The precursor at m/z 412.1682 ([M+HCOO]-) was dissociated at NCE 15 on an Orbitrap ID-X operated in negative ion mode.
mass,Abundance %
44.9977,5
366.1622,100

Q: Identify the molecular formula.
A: C21H22FN3O2
Q: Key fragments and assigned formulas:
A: 366.1622 C21H21FN3O2-
Q: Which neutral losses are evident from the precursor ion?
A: CH2O2 (formic acid from the adduct) to 366.1622
Q: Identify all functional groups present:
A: amide, benzene ring, imidazole, aryl fluoride
Q: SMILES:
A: Cn1c(CNC(=O)C2(c3ccccc3)CCOCC2)nc2cc(F)ccc21
